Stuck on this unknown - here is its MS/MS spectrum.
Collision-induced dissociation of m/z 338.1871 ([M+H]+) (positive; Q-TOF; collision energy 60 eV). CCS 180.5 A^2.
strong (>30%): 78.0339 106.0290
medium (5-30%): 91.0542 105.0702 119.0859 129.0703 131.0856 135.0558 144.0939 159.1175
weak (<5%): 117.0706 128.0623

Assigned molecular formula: C20H23N3O2. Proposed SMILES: Cc1ccc(C2CCCN2C(=O)CNC(=O)c2ccccn2)cc1C.
